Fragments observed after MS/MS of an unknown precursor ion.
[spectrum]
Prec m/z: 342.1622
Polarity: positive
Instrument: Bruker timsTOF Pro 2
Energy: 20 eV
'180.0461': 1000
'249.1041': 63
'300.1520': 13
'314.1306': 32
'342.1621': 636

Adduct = [M+H]+
Neutral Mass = 341.1540
Precursor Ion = C19H21FN3O2+
Fragments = 314.1306 C17H17FN3O2+; 249.1041 C13H14FN2O2+; 180.0461 C9H7FNO2+
Neutral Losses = C2H4 (ethylene) to 314.1306
Formula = C19H20FN3O2
Rdbe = 11
Groups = amide; aniline nitrogen; benzene ring; pyrrolidine; aryl fluoride
Smiles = CC(=O)Nc1cc(C(=O)N2CCC(Nc3ccccc3)C2)ccc1F
